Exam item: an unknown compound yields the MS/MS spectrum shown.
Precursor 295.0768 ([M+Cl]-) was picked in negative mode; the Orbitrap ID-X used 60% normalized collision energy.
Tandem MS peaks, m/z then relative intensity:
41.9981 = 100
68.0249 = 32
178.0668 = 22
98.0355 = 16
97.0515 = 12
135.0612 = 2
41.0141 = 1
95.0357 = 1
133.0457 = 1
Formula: C13H13FN4O
Putative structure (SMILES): O=C(NCc1ncn[nH]1)C1CC1c1ccc(F)cc1
